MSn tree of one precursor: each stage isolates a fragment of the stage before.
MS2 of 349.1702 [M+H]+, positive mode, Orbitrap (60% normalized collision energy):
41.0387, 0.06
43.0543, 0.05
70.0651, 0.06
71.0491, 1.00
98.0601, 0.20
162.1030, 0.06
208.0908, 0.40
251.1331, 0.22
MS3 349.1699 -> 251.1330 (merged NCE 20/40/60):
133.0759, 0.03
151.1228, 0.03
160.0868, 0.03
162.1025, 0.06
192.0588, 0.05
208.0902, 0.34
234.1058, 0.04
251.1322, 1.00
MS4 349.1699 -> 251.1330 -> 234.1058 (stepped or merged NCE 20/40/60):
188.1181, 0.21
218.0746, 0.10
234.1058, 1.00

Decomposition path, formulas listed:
C17H25N4O2S+ -(C5H6O2)-> C12H19N4S+ -(H3N)-> C12H16N3S+
1. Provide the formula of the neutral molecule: C17H24N4O2S
2. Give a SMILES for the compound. CSc1nc(C2CC2)cc(N2CCN(C(=O)C3CCCO3)CC2)n1
3. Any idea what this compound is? 4-cyclopropyl-2-(methylsulfanyl)-6-[4-(oxolane-2-carbonyl)piperazin-1-yl]pyrimidine
